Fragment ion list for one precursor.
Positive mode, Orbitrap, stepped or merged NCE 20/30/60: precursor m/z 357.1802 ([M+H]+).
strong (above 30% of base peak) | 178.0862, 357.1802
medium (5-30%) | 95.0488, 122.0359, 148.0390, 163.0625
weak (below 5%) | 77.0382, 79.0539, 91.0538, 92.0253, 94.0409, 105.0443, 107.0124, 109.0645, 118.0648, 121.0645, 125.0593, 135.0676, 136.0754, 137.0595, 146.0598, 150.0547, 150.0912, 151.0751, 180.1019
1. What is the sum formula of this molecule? C20H24N2O4
2. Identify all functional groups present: methoxy, benzene ring
3. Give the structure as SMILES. COc1ccc(C(C)=NN=C(C)c2ccc(OC)cc2OC)c(OC)c1
